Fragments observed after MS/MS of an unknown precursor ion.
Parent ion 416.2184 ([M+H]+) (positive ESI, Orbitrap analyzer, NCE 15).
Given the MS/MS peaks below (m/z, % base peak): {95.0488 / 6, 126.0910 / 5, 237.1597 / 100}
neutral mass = 415.2107
formula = C22H29N3O5
rdbe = 10
groups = ester; amide; methoxy; piperidine; furan
smiles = COC(=O)c1c(C)[nH]c(C(=O)N2CCC(CC(=O)NCc3ccc(C)o3)CC2)c1C
